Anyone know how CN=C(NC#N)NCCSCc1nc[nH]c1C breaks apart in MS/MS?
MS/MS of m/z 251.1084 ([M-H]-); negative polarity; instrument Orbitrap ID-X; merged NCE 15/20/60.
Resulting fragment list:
[97.0517:100.0] = C3H5N4-
[157.0553:95.3] = C5H9N4S-
[41.0141:30.0] = CHN2-
[55.0297:18.9] = C2H3N2-
[123.0675:2.7] = C5H7N4-
